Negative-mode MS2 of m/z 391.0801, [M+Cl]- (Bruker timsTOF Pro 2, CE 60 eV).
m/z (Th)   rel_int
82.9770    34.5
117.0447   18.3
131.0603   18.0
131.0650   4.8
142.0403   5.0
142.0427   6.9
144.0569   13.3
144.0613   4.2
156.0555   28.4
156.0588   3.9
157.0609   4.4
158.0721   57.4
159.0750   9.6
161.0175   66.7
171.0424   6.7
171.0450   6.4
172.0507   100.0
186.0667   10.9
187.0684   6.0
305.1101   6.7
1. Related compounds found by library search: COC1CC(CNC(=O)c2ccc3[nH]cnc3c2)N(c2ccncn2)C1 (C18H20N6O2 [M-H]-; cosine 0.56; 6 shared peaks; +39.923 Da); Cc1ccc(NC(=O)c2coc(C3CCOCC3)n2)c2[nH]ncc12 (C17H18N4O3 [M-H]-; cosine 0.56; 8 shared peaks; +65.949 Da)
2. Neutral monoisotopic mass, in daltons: 356.1119
3. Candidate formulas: C15H18F2N4O2S (-3.2 ppm), C9H17F5N4O5 (-3.4 ppm), C20H20O4S (+6.9 ppm), C15H21ClN4O2S (+9.3 ppm); 103 CHNOPSFCl formulas within 10 ppm
4. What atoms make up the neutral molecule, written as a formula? C15H18F2N4O2S
5. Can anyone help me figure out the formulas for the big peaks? 172.0507 C9H6N3O-, 158.0721 C9H8N3-, 131.0603 C8H7N2-, 117.0447 C7H5N2-, 82.9770 CHF2S-
6. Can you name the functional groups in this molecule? amide, thioether, benzene ring, imidazole
7. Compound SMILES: CC(C)NC(=O)CNC(=O)Cn1c(SC(F)F)nc2ccccc21
